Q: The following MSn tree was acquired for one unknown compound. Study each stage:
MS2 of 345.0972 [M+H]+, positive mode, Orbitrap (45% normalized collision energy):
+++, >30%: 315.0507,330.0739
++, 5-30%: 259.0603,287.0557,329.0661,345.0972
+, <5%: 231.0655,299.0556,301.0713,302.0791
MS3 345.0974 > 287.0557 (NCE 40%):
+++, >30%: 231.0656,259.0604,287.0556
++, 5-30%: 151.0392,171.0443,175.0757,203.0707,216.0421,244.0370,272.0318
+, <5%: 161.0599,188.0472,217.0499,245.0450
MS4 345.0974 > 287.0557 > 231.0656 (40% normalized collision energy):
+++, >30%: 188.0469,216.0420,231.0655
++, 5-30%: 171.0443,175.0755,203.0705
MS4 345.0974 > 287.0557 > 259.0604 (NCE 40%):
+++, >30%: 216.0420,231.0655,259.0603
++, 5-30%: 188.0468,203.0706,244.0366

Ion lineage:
C18H17O7+ -(C3H6O)-> C15H11O6+ -(C2O2)-> C13H11O4+
C18H17O7+ -(C3H6O)-> C15H11O6+ -(CO)-> C14H11O5+
Formula: C18H16O7
Class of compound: Phenylpropanoids and polyketides > Flavonoids > O-methylated flavonoids
Structural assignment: COc1cc(O)c2c(=O)c(OC)c(-c3ccc(O)c(OC)c3)oc2c1
Name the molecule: Pachypodol
